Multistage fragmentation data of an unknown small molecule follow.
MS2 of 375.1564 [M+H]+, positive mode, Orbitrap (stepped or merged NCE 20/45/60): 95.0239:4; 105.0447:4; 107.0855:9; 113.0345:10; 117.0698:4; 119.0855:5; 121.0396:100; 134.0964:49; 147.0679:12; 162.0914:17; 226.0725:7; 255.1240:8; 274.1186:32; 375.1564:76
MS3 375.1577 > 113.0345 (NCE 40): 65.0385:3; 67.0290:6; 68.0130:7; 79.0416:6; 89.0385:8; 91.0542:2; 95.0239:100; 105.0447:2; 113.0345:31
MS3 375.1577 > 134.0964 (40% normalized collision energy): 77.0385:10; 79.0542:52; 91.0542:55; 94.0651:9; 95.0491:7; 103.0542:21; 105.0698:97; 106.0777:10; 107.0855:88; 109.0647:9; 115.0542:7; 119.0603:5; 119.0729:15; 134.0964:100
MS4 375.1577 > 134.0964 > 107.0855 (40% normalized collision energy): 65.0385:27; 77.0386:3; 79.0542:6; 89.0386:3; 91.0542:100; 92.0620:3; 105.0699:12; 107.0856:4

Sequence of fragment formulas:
C20H19N6O2+ -(C11H7N5O2)-> C9H12N+ -(CHN)-> C8H11+
{"formula": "C20H18N6O2", "smiles": "Cc1ccc(C)c(NC(=O)Cn2cnc(-c3noc(-c4ccncc4)n3)c2)c1"}
